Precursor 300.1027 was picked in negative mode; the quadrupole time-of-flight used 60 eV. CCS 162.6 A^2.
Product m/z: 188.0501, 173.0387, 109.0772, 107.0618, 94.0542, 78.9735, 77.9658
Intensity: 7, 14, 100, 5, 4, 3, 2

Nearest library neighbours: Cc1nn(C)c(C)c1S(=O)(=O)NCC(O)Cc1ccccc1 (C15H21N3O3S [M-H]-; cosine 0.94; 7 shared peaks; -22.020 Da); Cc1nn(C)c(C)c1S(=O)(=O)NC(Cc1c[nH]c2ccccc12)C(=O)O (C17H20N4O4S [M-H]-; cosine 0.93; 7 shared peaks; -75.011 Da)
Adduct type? [M-H]-
Neutral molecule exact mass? 301.1096
Candidate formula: C12H19N3O4S
Annotate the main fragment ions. 188.0501 C6H10N3O2S-; 173.0387 C6H9N2O2S-; 109.0772 C6H9N2-; 107.0618 C6H7N2-; 94.0542 C5H6N2-
Annotated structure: Cc1nn(C)c(C)c1S(=O)(=O)N1CC(C)C(C(=O)O)C1
Which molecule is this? rac-(3R,4R)-4-methyl-1-[(1,3,5-trimethyl-1H-pyrazol-4-yl)sulfonyl]pyrrolidine-3-carboxylic acid
